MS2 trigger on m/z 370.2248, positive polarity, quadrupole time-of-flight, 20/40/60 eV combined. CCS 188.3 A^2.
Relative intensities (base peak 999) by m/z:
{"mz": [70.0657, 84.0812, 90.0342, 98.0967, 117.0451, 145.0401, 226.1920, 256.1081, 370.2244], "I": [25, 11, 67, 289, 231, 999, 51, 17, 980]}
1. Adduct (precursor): [M+H]+
2. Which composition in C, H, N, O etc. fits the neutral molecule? C20H27N5O2
3. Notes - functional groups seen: amide, tertiary amine, benzene ring, piperidine, pyrrolidine, pyrazole
4. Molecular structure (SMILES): CN1CCCC1CNC(=O)C1CCCN(C(=O)c2ccc3[nH]ncc3c2)C1
